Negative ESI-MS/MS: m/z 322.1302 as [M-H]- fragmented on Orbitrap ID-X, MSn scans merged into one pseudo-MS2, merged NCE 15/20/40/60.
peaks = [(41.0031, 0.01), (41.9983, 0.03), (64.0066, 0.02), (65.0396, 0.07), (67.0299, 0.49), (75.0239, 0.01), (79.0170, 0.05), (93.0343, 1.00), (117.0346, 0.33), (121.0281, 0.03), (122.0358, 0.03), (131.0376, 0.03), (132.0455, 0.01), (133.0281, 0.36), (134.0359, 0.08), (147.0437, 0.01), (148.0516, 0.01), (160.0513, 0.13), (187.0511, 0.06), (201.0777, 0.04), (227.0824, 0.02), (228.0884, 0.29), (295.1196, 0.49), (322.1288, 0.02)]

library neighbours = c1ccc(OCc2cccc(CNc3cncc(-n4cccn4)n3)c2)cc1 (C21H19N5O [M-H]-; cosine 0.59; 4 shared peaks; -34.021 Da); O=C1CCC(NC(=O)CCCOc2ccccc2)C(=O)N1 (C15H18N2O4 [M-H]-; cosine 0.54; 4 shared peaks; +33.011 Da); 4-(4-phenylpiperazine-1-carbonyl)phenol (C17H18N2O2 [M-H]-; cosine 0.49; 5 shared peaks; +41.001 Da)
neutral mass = 323.1382
formula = C17H17N5O2
fragments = 295.1196 C16H15N4O2-, 228.0884 C11H10N5O-, 160.0513 C8H6N3O-, 134.0359 C6H4N3O-, 133.0281 C6H3N3O-, 93.0343 C6H5O-, 67.0299 C3H3N2-, 65.0396 C5H5-
smiles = N#Cc1nc(COc2ccccc2)oc1NCCCn1ccnc1
